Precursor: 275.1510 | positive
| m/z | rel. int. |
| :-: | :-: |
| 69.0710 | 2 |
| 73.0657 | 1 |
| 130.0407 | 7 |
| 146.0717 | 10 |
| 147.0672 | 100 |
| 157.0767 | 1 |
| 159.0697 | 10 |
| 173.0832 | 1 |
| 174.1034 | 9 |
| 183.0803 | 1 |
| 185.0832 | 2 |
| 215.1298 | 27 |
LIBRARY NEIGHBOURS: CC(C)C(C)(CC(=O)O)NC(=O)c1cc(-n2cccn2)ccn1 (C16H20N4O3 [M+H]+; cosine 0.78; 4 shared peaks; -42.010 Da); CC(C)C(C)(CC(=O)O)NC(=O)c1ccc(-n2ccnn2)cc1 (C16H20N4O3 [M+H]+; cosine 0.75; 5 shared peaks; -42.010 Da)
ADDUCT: [M+H]+
NEUTRAL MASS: 274.1430
FORMULA: C14H18N4O2
FRAGMENTS: 215.1298 C12H15N4+, 147.0672 C7H7N4+, 130.0407 C7H4N3+
RDBE: 8
SMILES: COC(=O)C(Nc1ccc2nccnc2n1)C(C)(C)C
INSTRUMENT: Bruker timsTOF Pro 2
COLLISION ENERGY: 40 eV
CCS: 162.5
